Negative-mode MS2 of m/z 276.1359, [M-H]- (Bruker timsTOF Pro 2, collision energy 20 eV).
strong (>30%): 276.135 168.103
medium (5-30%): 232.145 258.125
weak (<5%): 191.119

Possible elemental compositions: C14H19N3O3 (+1.9 ppm), C11H20FN3O4 (-2.2 ppm), C14H19F4N (-7.9 ppm); 11 CHNOPSFCl formulas within 10 ppm. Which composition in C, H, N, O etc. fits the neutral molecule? C14H19N3O3. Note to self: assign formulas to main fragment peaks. 258.125 C14H16N3O2-; 232.145 C13H18N3O-; 168.103 C9H14NO2-. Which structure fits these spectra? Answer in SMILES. Cc1[nH]ncc1C(=O)N1C(C(=O)O)CC2CCCCC21. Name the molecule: 1-(5-methyl-1H-pyrazole-4-carbonyl)-octahydro-1H-indole-2-carboxylic acid.
